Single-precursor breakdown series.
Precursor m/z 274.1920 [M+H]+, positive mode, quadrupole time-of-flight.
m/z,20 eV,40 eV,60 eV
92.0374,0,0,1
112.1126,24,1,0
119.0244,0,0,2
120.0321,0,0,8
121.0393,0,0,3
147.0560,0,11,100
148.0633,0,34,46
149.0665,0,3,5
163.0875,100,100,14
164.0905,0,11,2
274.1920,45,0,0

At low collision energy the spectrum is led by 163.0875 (C9H11N2O+); at high energy, 147.0560 (C8H7N2O+) takes over.
Note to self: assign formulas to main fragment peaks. 163.0875 C9H11N2O+, 147.0560 C8H7N2O+, 112.1126 C7H14N+. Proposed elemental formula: C16H23N3O. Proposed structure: CC(C)c1ccc(NC(=O)N2CC(C3CCC3)C2)cn1.
